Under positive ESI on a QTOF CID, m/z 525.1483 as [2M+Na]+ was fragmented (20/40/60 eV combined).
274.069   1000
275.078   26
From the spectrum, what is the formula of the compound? C12H13NO5
Assign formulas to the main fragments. 274.069 C12H13NNaO5+
